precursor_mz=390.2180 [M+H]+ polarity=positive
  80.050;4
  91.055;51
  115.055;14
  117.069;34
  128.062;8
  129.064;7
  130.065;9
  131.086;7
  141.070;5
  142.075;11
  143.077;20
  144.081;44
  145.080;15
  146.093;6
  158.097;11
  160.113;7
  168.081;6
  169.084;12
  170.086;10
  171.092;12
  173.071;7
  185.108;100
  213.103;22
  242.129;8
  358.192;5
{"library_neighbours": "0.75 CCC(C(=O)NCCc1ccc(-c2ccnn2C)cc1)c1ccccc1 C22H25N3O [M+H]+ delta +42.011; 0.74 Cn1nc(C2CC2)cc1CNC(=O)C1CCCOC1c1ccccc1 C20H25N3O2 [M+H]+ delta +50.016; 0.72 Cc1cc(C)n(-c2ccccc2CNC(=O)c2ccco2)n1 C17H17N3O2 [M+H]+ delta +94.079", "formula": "C24H27N3O2", "smiles": "Cc1cc(C)n(-c2ccc(CC(=O)N3CCC(CO)(c4ccccc4)C3)cc2)n1", "instrument": "Bruker timsTOF Pro 2", "collision_energy": "60 eV", "ccs": "193.9"}
